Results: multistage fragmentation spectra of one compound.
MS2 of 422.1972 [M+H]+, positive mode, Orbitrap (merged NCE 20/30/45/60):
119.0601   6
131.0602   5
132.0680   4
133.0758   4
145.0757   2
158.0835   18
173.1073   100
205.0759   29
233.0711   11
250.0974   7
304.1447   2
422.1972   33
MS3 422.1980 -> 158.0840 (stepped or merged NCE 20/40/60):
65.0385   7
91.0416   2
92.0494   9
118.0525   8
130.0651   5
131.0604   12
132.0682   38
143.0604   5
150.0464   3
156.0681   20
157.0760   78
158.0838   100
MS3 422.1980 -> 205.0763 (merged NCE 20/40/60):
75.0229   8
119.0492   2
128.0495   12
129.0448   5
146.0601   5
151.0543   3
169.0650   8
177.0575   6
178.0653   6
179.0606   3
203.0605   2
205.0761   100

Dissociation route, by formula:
C26H24N5O+ -(C16H14N3O)-> C10H10N2+
C26H24N5O+ -(C12H15N3O)-> C14H9N2+
Formula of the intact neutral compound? C26H23N5O
Canonical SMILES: CC(C)C(NC(=O)c1cc(-c2cccnc2)nc2ccccc12)c1nc2ccccc2[nH]1
